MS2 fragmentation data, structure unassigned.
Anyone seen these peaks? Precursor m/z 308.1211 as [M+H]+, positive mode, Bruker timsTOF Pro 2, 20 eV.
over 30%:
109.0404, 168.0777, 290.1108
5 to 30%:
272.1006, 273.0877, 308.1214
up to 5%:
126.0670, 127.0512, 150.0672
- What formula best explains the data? C15H15F2N3O2
- Structure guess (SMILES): Cn1cnc(C(=O)N2CC(O)CC2c2ccc(F)c(F)c2)c1
